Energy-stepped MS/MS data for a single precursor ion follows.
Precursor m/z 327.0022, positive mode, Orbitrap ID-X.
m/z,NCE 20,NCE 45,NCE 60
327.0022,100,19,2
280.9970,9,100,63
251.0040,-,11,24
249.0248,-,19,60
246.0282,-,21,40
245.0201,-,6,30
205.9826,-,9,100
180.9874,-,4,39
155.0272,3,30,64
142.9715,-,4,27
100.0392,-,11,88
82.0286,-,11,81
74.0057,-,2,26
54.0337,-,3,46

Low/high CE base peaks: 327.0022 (C13H12ClN2O2S2+) / 205.9826 (C10H5ClNS+).
Question: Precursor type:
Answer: [M+H]+
Question: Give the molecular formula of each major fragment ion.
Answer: 280.9970 C12H10ClN2S2+, 251.0040 C11H8ClN2OS+, 246.0282 C12H10N2S2+, 245.0201 C12H9N2S2+, 205.9826 C10H5ClNS+, 155.0272 C6H7N2OS+, 142.9715 C6H4ClS+
Question: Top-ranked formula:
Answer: C13H11ClN2O2S2
Question: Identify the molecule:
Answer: [4-[(4-chlorophenyl)sulfanyl]-2-(methylsulfanyl)-5-pyrimidinyl]acetic acid
Question: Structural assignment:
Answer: CSc1ncc(CC(=O)O)c(Sc2ccc(Cl)cc2)n1
